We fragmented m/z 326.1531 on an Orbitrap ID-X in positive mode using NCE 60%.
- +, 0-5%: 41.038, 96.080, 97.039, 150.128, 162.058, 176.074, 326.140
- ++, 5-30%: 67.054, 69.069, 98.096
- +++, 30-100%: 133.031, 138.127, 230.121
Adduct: [M+H]+
Formula: C15H23N3O3S
Fragments: 230.121 C11H20NO2S+, 138.127 C9H16N+, 133.031 C5H9O2S+, 98.096 C6H12N+, 69.069 C5H9+, 67.054 C5H7+
Smiles: O=S1(=O)CCC(CN2CCC(COc3ncccn3)CC2)C1
